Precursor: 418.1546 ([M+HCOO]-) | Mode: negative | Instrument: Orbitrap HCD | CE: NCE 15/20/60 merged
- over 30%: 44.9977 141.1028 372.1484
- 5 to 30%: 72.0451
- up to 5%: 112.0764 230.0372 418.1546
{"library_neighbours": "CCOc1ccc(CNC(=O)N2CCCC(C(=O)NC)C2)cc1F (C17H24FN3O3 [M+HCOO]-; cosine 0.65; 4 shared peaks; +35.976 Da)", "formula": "C20H24ClN3O2", "neutral_losses": "CH2O2 (formic acid from the adduct) to 372.1484", "smiles": "CNC(=O)C1CCCN(C(=O)NC(C)c2ccc(Cl)c3ccccc23)C1"}
